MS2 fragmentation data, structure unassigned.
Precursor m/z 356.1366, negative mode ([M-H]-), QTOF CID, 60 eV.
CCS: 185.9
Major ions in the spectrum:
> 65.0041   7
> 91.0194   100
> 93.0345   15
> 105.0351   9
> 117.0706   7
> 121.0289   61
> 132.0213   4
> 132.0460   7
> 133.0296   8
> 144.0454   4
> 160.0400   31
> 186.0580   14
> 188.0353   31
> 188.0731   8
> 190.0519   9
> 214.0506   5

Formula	C17H19N5O4
Name	1-(1,3-dioxaindane-5-carbonyl)-N-[(4-methyl-4H-1,2,4-triazol-3-yl)methyl]pyrrolidine-2-carboxamide
Smiles	Cn1cnnc1CNC(=O)C1CCCN1C(=O)c1ccc2c(c1)OCO2
